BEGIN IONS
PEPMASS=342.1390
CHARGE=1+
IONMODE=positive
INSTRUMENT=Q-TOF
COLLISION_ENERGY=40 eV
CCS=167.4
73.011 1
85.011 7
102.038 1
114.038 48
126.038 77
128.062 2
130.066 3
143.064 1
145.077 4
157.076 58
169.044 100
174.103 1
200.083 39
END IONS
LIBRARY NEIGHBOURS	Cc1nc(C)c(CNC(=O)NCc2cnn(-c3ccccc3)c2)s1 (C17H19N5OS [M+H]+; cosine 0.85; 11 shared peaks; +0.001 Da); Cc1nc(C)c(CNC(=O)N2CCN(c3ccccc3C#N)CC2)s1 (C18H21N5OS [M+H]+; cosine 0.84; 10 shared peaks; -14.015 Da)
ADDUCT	[M+H]+
FORMULA	C17H19N5OS
SMILES	Cc1nc(C)c(CNC(=O)NCc2ccc(-n3cccn3)cc2)s1
